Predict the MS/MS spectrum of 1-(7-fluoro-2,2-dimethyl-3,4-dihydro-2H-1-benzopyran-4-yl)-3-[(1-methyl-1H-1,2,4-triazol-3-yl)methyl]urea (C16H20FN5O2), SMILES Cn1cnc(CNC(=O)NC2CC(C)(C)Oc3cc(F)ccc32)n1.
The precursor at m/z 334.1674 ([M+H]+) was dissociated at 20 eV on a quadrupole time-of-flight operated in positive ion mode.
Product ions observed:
179.0877	999
113.0830	348
156.0890	106
96.0563	48
CCS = 180.5
